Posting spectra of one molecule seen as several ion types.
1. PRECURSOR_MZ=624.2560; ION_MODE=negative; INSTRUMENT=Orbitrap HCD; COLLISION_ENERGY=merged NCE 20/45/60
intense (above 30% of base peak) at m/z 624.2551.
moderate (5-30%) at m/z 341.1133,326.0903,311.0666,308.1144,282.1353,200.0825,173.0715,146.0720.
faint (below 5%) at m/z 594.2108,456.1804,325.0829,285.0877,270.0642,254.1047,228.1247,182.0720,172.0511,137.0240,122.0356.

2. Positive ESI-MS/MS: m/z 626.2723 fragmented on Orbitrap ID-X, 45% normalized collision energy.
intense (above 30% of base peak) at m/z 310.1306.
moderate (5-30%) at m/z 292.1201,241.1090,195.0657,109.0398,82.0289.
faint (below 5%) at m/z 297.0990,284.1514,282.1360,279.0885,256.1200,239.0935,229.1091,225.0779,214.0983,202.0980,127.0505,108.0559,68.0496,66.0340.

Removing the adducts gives 625.2633 from 624.2560 as [M-H]-, 625.2650 from 626.2723 as [M+H]+.
formula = C33H35N7O6
fragments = from the [M+H]+ precursor, 310.1306 C16H16N5O2+; 292.1201 C16H14N5O+; 284.1514 C15H18N5O+; 241.1090 C13H13N4O+; 195.0657 C10H11O4+
smiles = C=CC(=O)Nc1cc(Nc2ncc(C(=O)Nc3cc(NC(=O)c4cc(OC)c(OC)c(OC)c4)ccc3C)c(NC)n2)ccc1C
name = CHMFL-BMX-078
